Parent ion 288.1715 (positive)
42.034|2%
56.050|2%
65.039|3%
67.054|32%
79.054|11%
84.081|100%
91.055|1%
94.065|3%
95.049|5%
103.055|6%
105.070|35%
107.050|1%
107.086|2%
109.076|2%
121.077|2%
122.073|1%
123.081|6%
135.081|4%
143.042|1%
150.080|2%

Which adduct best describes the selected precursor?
[M+H]+
Which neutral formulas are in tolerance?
C14H26NO3P (-2.8 ppm), C16H21N3O2 (+2.9 ppm), C15H26ClNO2 (-3.4 ppm); 8 CHNOPSFCl formulas within 5 ppm
What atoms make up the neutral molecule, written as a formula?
C16H21N3O2
Interpreted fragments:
135.081 C9H11O+; 123.081 C8H11O+; 105.070 C8H9+; 103.055 C8H7+; 84.081 C5H10N+; 79.054 C6H7+; 67.054 C5H7+
SMILES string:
Cc1ccc(C)c(OCc2nc(C3(N)CCCC3)no2)c1
Any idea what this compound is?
1-{5-[(2,5-dimethylphenoxy)methyl]-1,2,4-oxadiazol-3-yl}cyclopentan-1-amine
Instrument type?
Orbitrap ID-X
Which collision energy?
NCE 60
